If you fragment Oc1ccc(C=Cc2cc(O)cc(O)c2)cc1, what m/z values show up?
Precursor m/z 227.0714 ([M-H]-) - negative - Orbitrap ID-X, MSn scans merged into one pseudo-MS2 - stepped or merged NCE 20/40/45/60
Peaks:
strong (>30%): 227.0707 [C14H11O3-] 143.0499
medium (5-30%): 185.0603 183.0810 [C13H11O-] 182.0732 [C13H10O-] 181.0655 [C13H9O-] 159.0811 117.0344 [C8H5O-] 115.0551 93.0344 [C6H5O-] 41.0030
weak (<5%): 180.0576
